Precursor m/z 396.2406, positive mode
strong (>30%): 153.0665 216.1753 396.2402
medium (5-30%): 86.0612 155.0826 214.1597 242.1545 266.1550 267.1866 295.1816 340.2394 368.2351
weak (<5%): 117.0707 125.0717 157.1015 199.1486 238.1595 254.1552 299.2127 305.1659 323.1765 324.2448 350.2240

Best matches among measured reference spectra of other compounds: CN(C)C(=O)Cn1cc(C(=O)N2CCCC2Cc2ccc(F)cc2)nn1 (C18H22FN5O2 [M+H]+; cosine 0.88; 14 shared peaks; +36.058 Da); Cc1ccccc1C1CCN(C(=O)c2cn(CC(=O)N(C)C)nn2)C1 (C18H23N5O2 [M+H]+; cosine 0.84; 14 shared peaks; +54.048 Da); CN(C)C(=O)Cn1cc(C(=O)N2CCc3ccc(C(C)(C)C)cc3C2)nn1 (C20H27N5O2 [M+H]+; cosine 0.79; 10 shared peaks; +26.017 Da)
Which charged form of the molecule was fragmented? [M+H]+
Candidate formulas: C16H35Cl2N7 (+0.6 ppm), C22H29N5O2 (+3.0 ppm), C19H33N5O2S (-5.5 ppm), C19H30F5N3 (-6.7 ppm); 38 CHNOPSFCl formulas within 10 ppm
Suggest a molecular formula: C22H29N5O2
Assign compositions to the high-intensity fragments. 242.1545 C16H20NO+; 216.1753 C15H22N+; 214.1597 C15H20N+; 86.0612 C4H8NO+
Structure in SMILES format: CN(C)C(=O)Cn1cc(C(=O)N2CCCC3(CCCCc4ccccc43)C2)nn1
MS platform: Bruker timsTOF Pro 2
CE: 20 eV
CCS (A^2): 195.8
